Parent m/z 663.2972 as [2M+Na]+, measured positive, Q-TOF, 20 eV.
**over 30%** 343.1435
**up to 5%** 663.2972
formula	C17H21FN2O3
